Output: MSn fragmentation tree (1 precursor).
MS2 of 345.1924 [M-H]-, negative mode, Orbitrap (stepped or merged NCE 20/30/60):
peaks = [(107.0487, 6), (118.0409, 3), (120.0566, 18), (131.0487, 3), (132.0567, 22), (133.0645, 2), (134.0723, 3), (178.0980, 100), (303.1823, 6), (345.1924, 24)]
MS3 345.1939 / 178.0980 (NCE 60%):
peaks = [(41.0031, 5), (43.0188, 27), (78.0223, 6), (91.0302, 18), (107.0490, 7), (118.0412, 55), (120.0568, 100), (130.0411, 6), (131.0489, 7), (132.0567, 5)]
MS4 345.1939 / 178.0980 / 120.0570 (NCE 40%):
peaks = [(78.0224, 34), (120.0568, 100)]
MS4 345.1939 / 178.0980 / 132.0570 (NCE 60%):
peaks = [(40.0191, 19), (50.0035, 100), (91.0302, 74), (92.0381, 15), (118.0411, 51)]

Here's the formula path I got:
C18H25N4O3-, minus C9H13NO2 gives C9H12N3O-, minus C3H6O gives C6H6N3-
C18H25N4O3-, minus C9H13NO2 gives C9H12N3O-, minus C2H6O gives C7H6N3-
Question: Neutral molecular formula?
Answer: C18H26N4O3
Question: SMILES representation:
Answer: CC(=O)NC1(C(=O)Nc2ccc(N3CCOCC3)cn2)CCCCC1
